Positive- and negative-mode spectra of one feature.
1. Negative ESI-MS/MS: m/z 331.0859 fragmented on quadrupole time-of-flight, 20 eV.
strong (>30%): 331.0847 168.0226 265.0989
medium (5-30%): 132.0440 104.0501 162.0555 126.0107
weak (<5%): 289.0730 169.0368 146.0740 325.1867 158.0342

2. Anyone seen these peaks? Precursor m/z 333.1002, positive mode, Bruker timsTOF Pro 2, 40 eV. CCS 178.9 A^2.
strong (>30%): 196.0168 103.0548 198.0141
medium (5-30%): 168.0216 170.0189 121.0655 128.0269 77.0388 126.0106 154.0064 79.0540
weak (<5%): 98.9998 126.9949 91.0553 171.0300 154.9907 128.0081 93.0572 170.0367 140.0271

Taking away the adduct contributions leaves 332.0932 from 331.0859 as [M-H]-, 332.0929 from 333.1002 as [M+H]+.
1. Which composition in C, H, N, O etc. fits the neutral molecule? C17H17ClN2O3
2. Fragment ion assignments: from the [M+H]+ precursor, 196.0168 C9H7ClNO2+, 168.0216 C8H7ClNO+, 128.0269 C6H7ClN+, 121.0655 C8H9O+, 103.0548 C8H7+
3. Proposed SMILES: c1ccc(C(CO)NC(=O)c2cc(NC(C)=O)ccc2Cl)cc1
